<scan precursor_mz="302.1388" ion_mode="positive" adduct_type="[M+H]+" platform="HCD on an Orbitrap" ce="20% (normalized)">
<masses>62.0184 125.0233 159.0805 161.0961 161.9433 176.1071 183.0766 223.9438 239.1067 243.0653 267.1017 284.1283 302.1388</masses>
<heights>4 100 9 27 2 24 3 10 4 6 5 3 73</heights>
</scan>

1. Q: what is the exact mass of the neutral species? 301.1314
2. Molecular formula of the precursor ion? C17H20NO4+
3. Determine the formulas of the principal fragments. 243.0653 C14H11O4+, 176.1071 C11H14NO+, 161.0961 C11H13O+, 159.0805 C11H11O+, 125.0233 C6H5O3+
4. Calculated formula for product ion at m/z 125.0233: C6H5O3+
5. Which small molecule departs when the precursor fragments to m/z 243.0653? C3H9N
6. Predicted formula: C17H19NO4
7. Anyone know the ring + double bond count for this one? 9
8. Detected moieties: carboxylic acid; methoxy; tertiary amine; benzene ring; pyrrolidine; furan
9. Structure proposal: c1(OC)cccc(C2CCCN2Cc2cc(C(=O)O)co2)c1
